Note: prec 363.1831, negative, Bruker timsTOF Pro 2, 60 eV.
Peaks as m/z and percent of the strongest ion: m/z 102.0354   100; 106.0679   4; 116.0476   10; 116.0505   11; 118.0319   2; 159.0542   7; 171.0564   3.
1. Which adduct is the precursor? [M-H]-
2. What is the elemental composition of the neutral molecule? C21H24N4O2
3. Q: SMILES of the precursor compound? CCN(CCNC(=O)c1ccc(-c2nnc(C)o2)cc1)c1ccccc1C
